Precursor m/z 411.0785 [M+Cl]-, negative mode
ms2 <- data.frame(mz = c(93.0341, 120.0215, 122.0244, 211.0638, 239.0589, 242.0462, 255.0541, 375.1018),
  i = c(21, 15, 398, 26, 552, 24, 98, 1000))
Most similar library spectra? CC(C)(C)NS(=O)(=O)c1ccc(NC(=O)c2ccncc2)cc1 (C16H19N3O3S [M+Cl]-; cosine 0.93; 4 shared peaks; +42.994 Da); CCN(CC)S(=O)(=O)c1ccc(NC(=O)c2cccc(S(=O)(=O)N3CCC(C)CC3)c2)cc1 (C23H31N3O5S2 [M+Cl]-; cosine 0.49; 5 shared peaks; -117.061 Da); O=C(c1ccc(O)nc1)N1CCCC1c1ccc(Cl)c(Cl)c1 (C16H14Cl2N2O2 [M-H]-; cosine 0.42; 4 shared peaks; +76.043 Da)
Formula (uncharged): C18H20N2O5S
Rings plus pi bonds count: 10
Molecular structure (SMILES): c1cc(C(=O)Nc2ccc(S(=O)(=O)N(CC)CC)cc2)cc2c1OCO2
Which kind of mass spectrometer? Orbitrap ID-X
Which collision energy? stepped or merged NCE 15/20/60
